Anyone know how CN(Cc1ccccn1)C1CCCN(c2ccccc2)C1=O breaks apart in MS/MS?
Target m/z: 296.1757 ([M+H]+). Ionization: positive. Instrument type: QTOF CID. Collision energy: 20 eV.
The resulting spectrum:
146.097 [100%] = C10H12N+ / 296.176 [79%] = C18H22N3O+ / 204.126 [7%] = C12H16N2O+ / 203.119 [7%] = C12H15N2O+ / 121.077 [5%] = C7H9N2+
CCS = 170.1
